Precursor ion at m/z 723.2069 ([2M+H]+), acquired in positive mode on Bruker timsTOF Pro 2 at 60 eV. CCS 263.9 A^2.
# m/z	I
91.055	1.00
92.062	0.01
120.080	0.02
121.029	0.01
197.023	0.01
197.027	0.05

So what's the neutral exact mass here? 361.0984. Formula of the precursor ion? C36H39N2O10S2+. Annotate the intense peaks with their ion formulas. 197.027 C9H9O3S+, 91.055 C7H7+. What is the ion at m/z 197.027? C9H9O3S+. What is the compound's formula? C18H19NO5S. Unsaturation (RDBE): 10. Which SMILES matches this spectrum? CCS(=O)(=O)c1ccc(C(=O)N(CC(=O)O)Cc2ccccc2)cc1.
